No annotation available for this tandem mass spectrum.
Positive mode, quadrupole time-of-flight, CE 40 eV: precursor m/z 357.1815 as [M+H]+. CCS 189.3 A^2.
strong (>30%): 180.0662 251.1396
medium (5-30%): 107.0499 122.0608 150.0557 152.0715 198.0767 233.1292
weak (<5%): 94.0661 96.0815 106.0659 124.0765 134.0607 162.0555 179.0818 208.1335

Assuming [M+H]+, subtracting the adduct gives 357.1815 - 1.0073 = 356.1742 Da for the neutral.
How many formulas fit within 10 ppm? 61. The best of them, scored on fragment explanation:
C17H25FN2O5 -1.5 ppm, 100%
C20H24N2O4 +1.7 ppm, 100%
C15H25ClN6O2 +4.1 ppm, 100%
C14H25N6O3P +4.6 ppm, 100%
Tied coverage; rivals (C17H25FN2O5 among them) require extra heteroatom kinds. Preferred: C20H24N2O4, +1.7 ppm, RDBE 10.
Working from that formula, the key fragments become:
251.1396 C13H19N2O3+, loss of C7H6O
233.1292 C13H17N2O2+, loss of C7H8O2
180.0662 C9H10NO3+, loss of C11H15NO
152.0715 C8H10NO2+, loss of C12H15NO2
107.0499 C7H7O+, loss of C13H18N2O3
Candidate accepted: CC1(C)CN(C(=O)c2coc(C3CCOCC3)n2)Cc2ccccc2O1, C20H24N2O4.
